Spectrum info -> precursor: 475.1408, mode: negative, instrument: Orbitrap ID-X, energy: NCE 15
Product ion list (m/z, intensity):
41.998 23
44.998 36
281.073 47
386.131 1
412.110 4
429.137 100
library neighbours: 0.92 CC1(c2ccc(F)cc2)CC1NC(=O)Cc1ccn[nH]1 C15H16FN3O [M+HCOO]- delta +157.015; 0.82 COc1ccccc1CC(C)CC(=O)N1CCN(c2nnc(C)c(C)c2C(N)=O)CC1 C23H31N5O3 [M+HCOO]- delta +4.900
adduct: [M+HCOO]-
formula: C24H19FN4O3
groups: amide; urea; benzene ring; aryl fluoride
smiles: NC(=O)Nc1ccc(CNC(=O)c2ccccc2-c2ncc(-c3ccc(F)cc3)o2)cc1
